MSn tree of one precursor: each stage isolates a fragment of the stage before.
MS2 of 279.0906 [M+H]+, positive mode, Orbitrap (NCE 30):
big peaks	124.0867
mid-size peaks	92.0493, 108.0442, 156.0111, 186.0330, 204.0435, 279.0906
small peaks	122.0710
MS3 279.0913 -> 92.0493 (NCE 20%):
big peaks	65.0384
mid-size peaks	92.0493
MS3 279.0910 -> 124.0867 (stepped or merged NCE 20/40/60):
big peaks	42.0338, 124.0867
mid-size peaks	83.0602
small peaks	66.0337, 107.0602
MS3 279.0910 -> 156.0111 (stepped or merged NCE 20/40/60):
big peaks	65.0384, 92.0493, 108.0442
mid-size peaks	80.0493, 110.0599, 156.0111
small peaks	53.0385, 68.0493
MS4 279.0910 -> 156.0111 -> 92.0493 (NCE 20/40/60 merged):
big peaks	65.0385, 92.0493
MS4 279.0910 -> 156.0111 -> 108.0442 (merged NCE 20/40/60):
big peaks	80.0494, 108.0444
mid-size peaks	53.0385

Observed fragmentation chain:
C12H15N4O2S+ -(C6H9N3O2S)-> C6H6N+
C12H15N4O2S+ -(C6H5NO2S)-> C6H10N3+
C12H15N4O2S+ -(C6H9N3)-> C6H6NO2S+ -(O2S)-> C6H6N+
C12H15N4O2S+ -(C6H9N3)-> C6H6NO2S+ -(OS)-> C6H6NO+
FORMULA	C12H14N4O2S
CLASS	Benzene and substituted derivatives / Benzenesulfonamides
SMILES	Cc1cc(NS(=O)(=O)c2ccc(N)cc2)nc(C)n1
NAME	Sulfisomidine
